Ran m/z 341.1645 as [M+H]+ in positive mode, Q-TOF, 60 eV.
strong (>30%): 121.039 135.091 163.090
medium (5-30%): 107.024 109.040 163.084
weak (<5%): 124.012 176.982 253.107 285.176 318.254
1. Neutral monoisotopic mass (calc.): 340.1569
2. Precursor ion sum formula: C15H25N4O3S+
3. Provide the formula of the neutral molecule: C15H24N4O3S
4. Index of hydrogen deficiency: 6
5. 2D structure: O=S(N)(=O)CC1CN(C(=O)c2cn3c(n2)CC(C)CC3)CC1C
